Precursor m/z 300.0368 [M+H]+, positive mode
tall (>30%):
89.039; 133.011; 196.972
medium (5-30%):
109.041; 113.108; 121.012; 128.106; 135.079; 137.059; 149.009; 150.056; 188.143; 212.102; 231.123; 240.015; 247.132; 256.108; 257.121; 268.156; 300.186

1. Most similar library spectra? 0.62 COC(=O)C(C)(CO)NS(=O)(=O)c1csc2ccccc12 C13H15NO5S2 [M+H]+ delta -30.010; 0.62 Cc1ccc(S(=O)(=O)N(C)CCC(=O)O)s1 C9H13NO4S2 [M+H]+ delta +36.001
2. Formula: C12H13NO4S2
3. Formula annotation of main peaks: 240.015 C10H10NO2S2+; 196.972 C8H5O2S2+; 133.011 C8H5S+
4. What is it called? (3R)-3-(1-benzothiophene-2-sulfonamido)butanoic acid
5. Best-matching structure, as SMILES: CC(CC(=O)O)NS(=O)(=O)c1cc2ccccc2s1
6. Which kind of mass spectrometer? Bruker timsTOF Pro 2
7. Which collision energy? stepped 20/40/60 eV
8. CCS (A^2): 229.0
